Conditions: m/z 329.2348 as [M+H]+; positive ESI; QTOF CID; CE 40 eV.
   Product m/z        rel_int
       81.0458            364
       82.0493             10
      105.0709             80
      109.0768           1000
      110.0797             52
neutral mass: 328.2263
formula: C19H28N4O
fragments: 109.0768 C6H9N2+, 105.0709 C8H9+, 81.0458 C4H5N2+
groups: amide, tertiary amine, benzene ring, pyrazole
smiles: CCN(Cc1cccc(C)c1)C(=O)CN(C)Cc1ccnn1CC
name: N-ethyl-2-{[(1-ethyl-1H-pyrazol-5-yl)methyl](methyl)amino}-N-[(3-methylphenyl)methyl]acetamide
